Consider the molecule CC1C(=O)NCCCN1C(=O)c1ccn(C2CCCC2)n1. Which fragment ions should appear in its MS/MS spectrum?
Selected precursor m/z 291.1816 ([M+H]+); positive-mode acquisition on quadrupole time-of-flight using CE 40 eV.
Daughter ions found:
peaks <- data.frame(x = c(84.0813, 94.0401, 95.0243, 102.0553, 124.0512, 130.0868, 152.0824, 162.1032, 163.0874, 192.1144, 220.1449, 223.1200, 291.1828),
  relInt = c(11, 4, 57, 3, 6, 10, 8, 11, 100, 3, 40, 5, 6),
  ann = c("C5H10N+", "C4H4N3+", "C4H3N2O+", NA, "C5H6N3O+", NA, "C7H10N3O+", "C9H12N3+", "C9H11N2O+", "C10H14N3O+", "C12H18N3O+", "C10H15N4O2+", "C15H23N4O2+"))
